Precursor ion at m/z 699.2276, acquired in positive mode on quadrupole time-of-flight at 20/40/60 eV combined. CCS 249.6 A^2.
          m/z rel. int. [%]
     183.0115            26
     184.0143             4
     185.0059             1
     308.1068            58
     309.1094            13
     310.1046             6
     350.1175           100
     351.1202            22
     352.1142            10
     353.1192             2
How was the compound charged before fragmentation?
[2M+H]+
Q: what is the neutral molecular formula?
C16H19N3O4S
Compound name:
1-(3-methanesulfonylbenzoyl)-3-(5-methyl-1,2,4-oxadiazol-3-yl)piperidine
Please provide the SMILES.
Cc1nc(C2CCCN(C(=O)c3cccc(S(C)(=O)=O)c3)C2)no1
